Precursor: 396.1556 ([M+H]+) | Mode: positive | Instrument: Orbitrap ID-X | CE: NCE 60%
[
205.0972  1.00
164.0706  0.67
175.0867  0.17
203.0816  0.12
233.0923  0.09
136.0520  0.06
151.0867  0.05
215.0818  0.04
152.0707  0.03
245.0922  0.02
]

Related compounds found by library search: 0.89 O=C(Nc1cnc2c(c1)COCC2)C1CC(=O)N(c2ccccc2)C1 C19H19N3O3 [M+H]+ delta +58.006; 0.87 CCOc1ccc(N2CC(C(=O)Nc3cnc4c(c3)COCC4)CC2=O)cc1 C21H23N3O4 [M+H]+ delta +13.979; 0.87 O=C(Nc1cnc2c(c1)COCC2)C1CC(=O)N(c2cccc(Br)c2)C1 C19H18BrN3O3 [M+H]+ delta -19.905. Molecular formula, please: C21H21N3O5. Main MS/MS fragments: 205.0972 C11H13N2O2+, 175.0867 C10H11N2O+, 164.0706 C9H10NO2+. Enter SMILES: c12ncc(NC(=O)C3CC(=O)N(c4ccc5c(c4)OCCO5)C3)cc1COCC2.
